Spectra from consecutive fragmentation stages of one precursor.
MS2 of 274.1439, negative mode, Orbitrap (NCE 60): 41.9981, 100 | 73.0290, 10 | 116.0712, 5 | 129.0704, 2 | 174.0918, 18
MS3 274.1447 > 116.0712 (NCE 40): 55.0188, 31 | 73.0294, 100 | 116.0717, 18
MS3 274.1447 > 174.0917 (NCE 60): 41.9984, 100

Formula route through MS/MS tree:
C16H20NO3- -(C11H10O)-> C5H10NO2-
C16H20NO3- -(C5H8O2)-> C11H12NO-
Question: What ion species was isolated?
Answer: [M-H]-
Question: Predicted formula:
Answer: C16H21NO3
Question: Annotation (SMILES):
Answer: CC(NC(=O)C1CCc2ccccc2C1)C(C)C(=O)O
